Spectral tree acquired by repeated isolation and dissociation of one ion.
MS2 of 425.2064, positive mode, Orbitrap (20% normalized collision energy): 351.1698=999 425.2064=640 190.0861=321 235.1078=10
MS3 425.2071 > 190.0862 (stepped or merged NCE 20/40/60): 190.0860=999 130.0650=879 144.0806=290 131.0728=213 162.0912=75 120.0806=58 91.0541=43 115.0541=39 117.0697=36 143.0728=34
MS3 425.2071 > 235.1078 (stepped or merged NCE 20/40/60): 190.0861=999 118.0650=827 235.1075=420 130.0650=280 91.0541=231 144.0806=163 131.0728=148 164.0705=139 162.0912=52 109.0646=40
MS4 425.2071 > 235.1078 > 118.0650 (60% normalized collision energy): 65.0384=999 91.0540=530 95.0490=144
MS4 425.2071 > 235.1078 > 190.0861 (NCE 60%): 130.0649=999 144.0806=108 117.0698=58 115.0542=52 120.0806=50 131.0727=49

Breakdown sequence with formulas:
C24H29N2O5+ -(C13H17NO3)-> C11H12NO2+
C24H29N2O5+ -(C12H14O2)-> C12H15N2O3+ -(C4H7NO3)-> C8H8N+
C24H29N2O5+ -(C12H14O2)-> C12H15N2O3+ -(CH3NO)-> C11H12NO2+
Q: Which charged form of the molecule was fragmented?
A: [M+H]+
Q: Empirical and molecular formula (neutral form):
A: C24H28N2O5
Q: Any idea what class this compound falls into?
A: Amino acids, peptides, and analogues
Q: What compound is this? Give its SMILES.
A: CCOC(=O)C(CCc1ccccc1)NC1CCc2ccccc2N(CC(=O)O)C1=O
Q: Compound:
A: benazepril
